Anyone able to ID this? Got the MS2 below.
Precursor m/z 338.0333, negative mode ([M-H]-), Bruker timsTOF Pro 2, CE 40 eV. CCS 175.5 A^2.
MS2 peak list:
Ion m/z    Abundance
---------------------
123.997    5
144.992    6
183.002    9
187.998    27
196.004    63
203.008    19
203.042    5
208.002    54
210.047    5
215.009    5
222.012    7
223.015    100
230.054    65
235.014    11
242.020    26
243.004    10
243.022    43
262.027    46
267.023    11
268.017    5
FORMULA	C13H8F3N5OS
SMILES	Cc1sc(NC(=O)c2c[nH]nn2)nc1-c1c(F)cc(F)cc1F
